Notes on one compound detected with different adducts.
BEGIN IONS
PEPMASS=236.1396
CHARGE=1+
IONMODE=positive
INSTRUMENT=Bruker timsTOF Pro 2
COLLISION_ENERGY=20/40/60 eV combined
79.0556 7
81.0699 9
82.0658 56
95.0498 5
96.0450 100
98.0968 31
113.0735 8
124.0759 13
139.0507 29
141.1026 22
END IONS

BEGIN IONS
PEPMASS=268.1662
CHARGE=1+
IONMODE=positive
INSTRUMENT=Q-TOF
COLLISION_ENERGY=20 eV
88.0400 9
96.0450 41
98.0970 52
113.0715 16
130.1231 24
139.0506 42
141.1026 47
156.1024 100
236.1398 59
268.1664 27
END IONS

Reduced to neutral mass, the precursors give 267.1585 from 236.1396 as [M+H-CH3OH]+, 267.1589 from 268.1662 as [M+H]+.
Formula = C13H21N3O3
Fragments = from the [M+H]+ precursor, 236.1398 C12H18N3O2+, 156.1024 C8H14NO2+, 141.1026 C7H13N2O+, 139.0506 C6H7N2O2+, 98.0970 C6H12N+
Smiles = COC1(C)CCN(C(=O)NCc2ncoc2C)CC1
